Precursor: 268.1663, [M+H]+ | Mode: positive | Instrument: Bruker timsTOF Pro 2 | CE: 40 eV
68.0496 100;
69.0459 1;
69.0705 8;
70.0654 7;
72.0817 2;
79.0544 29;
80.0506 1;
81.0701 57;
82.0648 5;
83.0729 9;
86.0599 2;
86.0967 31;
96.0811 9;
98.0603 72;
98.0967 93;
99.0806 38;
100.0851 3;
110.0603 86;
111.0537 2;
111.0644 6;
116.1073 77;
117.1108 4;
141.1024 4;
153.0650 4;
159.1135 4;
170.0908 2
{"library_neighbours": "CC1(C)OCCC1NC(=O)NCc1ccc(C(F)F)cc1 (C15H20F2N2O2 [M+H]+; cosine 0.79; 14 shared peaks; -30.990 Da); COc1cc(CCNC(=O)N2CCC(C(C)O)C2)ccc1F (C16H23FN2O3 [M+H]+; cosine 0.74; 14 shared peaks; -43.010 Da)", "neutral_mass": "267.1583", "formula": "C13H21N3O3", "rdbe": "5", "smiles": "Cc1noc(C)c1CNC(=O)NC1CCOC1(C)C"}
